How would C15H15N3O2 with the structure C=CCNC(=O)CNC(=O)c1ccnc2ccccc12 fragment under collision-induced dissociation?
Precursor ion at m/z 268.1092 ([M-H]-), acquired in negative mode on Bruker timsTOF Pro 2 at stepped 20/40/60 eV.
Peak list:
> 30 %: 128.0508 [C9H6N-] 139.0518 [C6H7N2O2-] 268.1100 [C15H14N3O2-]. 5–30 %: 111.0570 [C5H7N2O-] 167.0621 [C11H7N2-] 185.0705 211.0495.
CCS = 174.4
